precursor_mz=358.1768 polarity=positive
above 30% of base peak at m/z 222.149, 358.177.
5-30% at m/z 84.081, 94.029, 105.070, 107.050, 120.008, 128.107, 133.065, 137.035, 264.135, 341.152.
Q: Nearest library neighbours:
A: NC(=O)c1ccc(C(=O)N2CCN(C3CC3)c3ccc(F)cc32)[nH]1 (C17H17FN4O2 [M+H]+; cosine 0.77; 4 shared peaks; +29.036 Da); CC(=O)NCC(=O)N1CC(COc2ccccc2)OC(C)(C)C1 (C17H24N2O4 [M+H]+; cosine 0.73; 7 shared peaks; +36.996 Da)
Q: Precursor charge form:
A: [M+H]+
Q: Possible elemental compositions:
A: C16H24FN3O5 (-1.3 ppm), C19H23N3O4 (+1.9 ppm), C10H28N7O3PS (-4.7 ppm); 55 CHNOPSFCl formulas within 10 ppm
Q: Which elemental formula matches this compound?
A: C19H23N3O4
Q: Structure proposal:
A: CC1(C)CN(C(=O)c2cc(C(N)=O)c[nH]2)CC(COc2ccccc2)O1
Q: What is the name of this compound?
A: 5-[2,2-dimethyl-6-(phenoxymethyl)morpholine-4-carbonyl]-1H-pyrrole-3-carboxamide
Q: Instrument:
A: Bruker timsTOF Pro 2
Q: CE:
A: stepped 20/40/60 eV
Q: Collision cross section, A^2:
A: 185.4
